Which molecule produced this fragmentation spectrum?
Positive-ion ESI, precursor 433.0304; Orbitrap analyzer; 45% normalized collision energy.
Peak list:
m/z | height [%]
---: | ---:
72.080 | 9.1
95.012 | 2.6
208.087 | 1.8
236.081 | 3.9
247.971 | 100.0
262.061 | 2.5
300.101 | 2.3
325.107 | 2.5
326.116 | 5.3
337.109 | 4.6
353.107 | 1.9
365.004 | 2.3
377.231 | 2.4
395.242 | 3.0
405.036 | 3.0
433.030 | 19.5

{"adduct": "[M+H]+", "fragments": "405.036 C20H14BrN4O+, 337.109 C21H13N4O+, 326.116 C20H14N4O+", "formula": "C21H13BrN4O2", "rdbe": "17", "groups": "benzene ring; furan; pyrazole; pyrimidine; aryl bromide", "smiles": "O=c1c2cnn(-c3ccccc3)c2nc(-c2ccco2)n1-c1ccc(Br)cc1", "name": "5-(4-bromophenyl)-6-(2-furyl)-1-phenyl-1,5-dihydro-4H-pyrazolo[3,4-d]pyrimidin-4-one"}
